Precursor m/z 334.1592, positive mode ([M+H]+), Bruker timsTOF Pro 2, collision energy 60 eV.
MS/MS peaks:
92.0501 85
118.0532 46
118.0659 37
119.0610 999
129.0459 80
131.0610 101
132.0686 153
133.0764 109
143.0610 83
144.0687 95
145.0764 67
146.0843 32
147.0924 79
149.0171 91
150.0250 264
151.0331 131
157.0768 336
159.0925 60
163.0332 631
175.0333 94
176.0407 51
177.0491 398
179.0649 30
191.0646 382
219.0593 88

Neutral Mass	333.1511
Precursor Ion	C17H24N3O2S+
Fragments	191.0646 C10H11N2S+, 177.0491 C9H9N2S+, 163.0332 C8H7N2S+, 151.0331 C7H7N2S+, 150.0250 C7H6N2S+, 133.0764 C8H9N2+, 132.0686 C8H8N2+, 119.0610 C7H7N2+
Formula	C17H23N3O2S
Rdbe	8
Groups	amide; thioether; benzene ring; imidazole
Smiles	c1cccc2c1nc(SCC(=O)NC1(C)CCCOC1)n2CC
Name	2-[(1-ethyl-1H-1,3-benzodiazol-2-yl)sulfanyl]-N-(3-methyloxan-3-yl)acetamide
